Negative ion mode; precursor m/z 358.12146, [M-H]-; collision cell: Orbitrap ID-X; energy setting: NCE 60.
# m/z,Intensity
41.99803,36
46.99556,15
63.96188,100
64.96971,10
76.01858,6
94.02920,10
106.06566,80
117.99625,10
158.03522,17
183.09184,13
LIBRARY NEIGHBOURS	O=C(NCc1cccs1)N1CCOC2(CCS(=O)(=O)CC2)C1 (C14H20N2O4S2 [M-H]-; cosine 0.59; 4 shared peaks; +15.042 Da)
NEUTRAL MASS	359.1304
FORMULA	C18H21N3O3S
FRAGMENTS	183.09184 C12H11N2-; 117.99625 C3H4NO2S-; 106.06566 C7H8N-; 76.01858 C5H2N-; 64.96971 HO2S-; 63.96188 O2S-; 46.99556 CH3S-; 41.99803 CNO-
SMILES	CN(c1ccccc1)c1ccc(C(=O)NC2CCS(=O)(=O)CC2)cn1
